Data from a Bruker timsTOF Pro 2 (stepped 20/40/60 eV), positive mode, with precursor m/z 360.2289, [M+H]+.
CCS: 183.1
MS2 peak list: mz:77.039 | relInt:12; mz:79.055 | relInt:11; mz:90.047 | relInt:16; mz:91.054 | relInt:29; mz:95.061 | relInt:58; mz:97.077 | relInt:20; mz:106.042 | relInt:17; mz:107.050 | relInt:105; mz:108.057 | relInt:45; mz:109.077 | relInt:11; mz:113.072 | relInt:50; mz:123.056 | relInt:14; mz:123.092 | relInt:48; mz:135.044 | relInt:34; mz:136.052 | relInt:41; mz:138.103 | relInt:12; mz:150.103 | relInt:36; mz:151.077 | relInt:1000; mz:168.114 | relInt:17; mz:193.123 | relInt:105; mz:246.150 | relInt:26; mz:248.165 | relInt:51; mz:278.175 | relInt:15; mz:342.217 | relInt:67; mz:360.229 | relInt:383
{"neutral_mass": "359.2209", "candidate_formulas": "C20H29N3O3 (+2.0 ppm), C18H31F2N3S (+2.6 ppm), C17H33ClF3NO (+3.7 ppm); 28 CHNOPSFCl formulas within 10 ppm", "formula": "C20H29N3O3", "fragments": "342.217 C20H28N3O2+; 193.123 C12H17O2+; 151.077 C9H11O2+; 107.050 C7H7O+; 95.061 C5H7N2+", "diagnostic_ions": "107.050 = hydroxybenzyl", "smiles": "CCC(Cc1ccc(OC)c(OC)c1)NC1CCOC1c1nccn1C"}
